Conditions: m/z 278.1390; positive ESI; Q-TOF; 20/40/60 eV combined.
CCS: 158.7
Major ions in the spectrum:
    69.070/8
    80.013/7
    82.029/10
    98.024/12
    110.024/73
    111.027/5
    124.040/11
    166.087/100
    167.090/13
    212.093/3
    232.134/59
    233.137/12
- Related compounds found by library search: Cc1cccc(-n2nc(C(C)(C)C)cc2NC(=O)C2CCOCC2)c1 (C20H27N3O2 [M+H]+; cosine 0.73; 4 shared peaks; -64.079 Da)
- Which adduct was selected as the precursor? [M+H]+
- Formula: C15H19NO4
- Exercise: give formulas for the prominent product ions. 232.134 C14H18NO2+, 212.093 C10H14NO4+, 166.087 C9H12NO2+, 124.040 C6H6NO2+, 110.024 C5H4NO2+, 98.024 C4H4NO2+, 80.013 C4H2NO+, 69.070 C5H9+
- So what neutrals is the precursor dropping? CH2O2 (formic acid (or H2O + CO)) to 232.134
- Molecular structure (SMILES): CC(C)CC(C(=O)O)N1C(=O)C2C3C=CC(C3)C2C1=O
